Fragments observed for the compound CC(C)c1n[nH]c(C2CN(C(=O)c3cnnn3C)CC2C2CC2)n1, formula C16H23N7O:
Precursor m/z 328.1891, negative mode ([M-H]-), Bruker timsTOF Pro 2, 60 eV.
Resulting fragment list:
strong (>30%): 136.089 [C7H10N3-] 160.089 [C9H10N3-] 174.103 [C10H12N3-] 176.120 [C10H14N3-]
medium (5-30%): 108.057 [C5H6N3-] 117.046 [C7H5N2-] 120.057 [C6H6N3-] 121.065 [C8H9O-] 123.080 [C8H11O-] 133.076 [C8H9N2-] 187.099 [C10H11N4-] 188.107 201.115 [C11H13N4-] 203.130 [C11H15N4-] 217.147 [C12H17N4-] 219.161 [C12H19N4-]
